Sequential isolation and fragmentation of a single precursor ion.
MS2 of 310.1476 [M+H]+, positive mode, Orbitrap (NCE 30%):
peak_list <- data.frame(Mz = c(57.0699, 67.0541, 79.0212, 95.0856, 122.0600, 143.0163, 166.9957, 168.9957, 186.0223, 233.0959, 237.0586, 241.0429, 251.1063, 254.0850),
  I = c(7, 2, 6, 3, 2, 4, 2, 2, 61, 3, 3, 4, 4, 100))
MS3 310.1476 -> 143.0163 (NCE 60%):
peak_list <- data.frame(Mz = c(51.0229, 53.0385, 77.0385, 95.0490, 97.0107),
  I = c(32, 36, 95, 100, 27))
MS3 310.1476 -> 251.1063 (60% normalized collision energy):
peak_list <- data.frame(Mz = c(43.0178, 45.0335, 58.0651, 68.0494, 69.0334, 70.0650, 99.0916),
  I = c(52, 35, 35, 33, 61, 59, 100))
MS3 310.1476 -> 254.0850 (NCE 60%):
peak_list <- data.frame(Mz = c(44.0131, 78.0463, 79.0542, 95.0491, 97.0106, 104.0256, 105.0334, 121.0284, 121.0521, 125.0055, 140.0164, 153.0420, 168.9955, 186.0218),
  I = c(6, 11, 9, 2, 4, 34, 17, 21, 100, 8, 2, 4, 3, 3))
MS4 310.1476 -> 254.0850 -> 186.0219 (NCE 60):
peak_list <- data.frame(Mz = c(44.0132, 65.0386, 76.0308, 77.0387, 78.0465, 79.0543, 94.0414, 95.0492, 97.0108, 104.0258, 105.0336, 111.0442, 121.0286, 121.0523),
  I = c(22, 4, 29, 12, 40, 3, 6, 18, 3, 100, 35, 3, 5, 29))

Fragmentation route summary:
C16H24NO3S+ -(C10H17NO)-> C6H7O2S+
C16H24NO3S+ -(C4H8)-> C12H16NO3S+ -(C5H8)-> C7H8NO3S+
Chemical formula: C16H23NO3S
Proposed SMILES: CC(C)(C)NC(=O)c1ccc(S(=O)(=O)C2CCCC2)cc1
